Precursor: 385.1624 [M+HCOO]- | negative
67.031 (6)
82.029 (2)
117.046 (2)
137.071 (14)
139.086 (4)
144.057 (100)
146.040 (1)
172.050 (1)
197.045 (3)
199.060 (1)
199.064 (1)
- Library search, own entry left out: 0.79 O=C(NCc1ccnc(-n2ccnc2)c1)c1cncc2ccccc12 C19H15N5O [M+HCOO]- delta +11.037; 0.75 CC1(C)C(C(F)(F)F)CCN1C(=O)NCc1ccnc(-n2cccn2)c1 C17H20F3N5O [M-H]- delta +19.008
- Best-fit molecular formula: C17H20N6O2
- Determine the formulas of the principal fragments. 144.057 C8H6N3-; 137.071 C7H9N2O-; 67.031 C3H3N2-
- In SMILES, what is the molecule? O=C1CC2(CCN(C(=O)NCc3ccnc(-n4cccn4)c3)C2)CN1
- Instrument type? Bruker timsTOF Pro 2
- Which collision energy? 60 eV
- Collision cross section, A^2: 196.9
